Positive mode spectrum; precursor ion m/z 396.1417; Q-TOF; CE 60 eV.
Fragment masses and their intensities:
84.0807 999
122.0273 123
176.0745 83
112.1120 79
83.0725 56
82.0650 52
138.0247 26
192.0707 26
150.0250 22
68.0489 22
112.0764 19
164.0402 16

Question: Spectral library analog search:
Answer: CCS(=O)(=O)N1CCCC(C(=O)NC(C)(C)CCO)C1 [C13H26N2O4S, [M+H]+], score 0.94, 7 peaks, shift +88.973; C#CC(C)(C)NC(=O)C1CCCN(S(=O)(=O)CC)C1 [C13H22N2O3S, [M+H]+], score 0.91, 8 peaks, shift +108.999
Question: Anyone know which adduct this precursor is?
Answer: [M+H]+
Question: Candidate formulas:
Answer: C18H25N3O3S2 (+1.7 ppm), C13H26ClF3N3O3P (-2.1 ppm), C21H18F5NO (+9.0 ppm); 133 CHNOPSFCl formulas within 10 ppm
Question: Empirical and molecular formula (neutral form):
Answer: C18H25N3O3S2
Question: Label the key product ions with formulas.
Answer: 176.0745 C7H14NO2S+, 122.0273 C3H8NO2S+, 84.0807 C5H10N+, 83.0725 C5H9N+, 82.0650 C5H8N+
Question: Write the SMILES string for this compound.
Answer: CCS(=O)(=O)N1CCCC(C(=O)Nc2sc3c(c2C#N)CCCCC3)C1
